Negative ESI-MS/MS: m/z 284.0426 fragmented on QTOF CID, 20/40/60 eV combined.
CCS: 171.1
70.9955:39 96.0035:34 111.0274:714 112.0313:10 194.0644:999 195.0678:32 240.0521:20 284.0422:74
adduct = [M-H]-
neutral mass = 285.0493
candidate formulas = C5H12F4N3O4P (-1.0 ppm), C12H15NO3S2 (+1.9 ppm), C9H16FNO4S2 (-2.1 ppm), C10H12N3O5P (-5.5 ppm), C12H10ClF2N3O (+6.4 ppm); 36 CHNOPSFCl formulas within 10 ppm
formula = C12H15NO3S2
fragments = 194.0644 C10H12NOS-, 111.0274 C6H7S-, 96.0035 C5H4S-, 70.9955 C3H3S-
smiles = Cc1cc(C(=O)NC2(C(=O)O)CCSC2)sc1C
